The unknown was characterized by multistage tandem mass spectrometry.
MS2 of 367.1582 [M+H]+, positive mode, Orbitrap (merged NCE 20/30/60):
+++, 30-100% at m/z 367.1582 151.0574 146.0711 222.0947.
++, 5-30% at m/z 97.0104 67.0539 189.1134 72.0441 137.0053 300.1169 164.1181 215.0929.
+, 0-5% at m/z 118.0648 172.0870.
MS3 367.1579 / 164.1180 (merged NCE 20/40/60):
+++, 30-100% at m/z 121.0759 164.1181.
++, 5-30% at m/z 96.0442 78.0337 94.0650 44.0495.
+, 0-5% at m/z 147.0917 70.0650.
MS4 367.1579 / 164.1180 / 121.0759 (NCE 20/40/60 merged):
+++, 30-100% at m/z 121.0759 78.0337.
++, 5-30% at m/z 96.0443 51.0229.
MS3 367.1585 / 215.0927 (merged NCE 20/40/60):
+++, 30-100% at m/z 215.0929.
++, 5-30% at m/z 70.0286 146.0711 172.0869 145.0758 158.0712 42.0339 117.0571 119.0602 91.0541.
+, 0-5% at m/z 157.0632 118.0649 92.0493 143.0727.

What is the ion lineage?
C20H23N4OS+, minus C9H12S gives C11H11N4O+
Q: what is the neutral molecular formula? C20H22N4OS
Can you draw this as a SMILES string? O=C(NCCn1cc(-c2cccnc2)cn1)C1(c2cccs2)CCCC1
